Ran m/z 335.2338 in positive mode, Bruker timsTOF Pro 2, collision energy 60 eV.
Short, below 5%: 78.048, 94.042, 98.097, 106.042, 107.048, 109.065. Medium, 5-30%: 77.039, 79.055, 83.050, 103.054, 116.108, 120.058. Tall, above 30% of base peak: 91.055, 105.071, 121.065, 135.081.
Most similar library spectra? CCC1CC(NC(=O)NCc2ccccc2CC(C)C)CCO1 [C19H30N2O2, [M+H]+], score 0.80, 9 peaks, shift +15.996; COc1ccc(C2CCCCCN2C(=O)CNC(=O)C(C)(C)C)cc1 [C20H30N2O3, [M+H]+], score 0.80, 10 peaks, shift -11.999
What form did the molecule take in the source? [M+H]+
Possible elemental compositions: C12H30N8OS (+0.6 ppm), C17H35O4P (-2.3 ppm), C19H30N2O3 (+2.6 ppm), C18H35ClO3 (-2.8 ppm); 16 CHNOPSFCl formulas within 10 ppm
What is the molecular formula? C19H30N2O3
Which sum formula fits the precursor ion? C19H31N2O3+
What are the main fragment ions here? 121.065 C8H9O+; 105.071 C8H9+; 91.055 C7H7+
Enter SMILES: COc1cccc(C(NC(=O)N(C)CC2CCOC2)C(C)(C)C)c1
